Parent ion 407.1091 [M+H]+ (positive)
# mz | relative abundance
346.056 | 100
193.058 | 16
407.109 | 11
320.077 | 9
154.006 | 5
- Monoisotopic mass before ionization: 406.1008
- Formula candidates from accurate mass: C19H17ClF2N4O2 (+2.5 ppm), C25H14F4O (+9.2 ppm), C19H15ClN8O (-9.6 ppm); 212 CHNOPSFCl formulas within 10 ppm
- Assigned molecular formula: C19H17ClF2N4O2
- Give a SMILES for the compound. Fc1cc(F)ccc1-n1ccc(CNc2ccc(C(=O)NCCO)c(Cl)c2)n1
- Instrument: Bruker timsTOF Pro 2
- Energy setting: 20 eV
- CCS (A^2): 201.6
